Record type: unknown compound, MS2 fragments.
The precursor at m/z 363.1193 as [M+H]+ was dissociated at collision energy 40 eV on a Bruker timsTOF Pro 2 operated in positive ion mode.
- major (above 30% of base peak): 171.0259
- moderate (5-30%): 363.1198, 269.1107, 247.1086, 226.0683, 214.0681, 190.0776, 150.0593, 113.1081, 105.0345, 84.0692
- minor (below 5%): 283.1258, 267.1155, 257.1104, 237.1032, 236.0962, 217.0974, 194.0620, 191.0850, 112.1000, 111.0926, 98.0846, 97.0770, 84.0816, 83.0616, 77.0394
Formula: C15H20F2N2O4S
Smiles: CS(=O)(=O)CCN1CCN(Cc2cccc3c2OC(F)(F)O3)CC1
Name: 1-[(2,2-difluoro-1,3-dioxaindan-4-yl)methyl]-4-(2-methanesulfonylethyl)piperazine
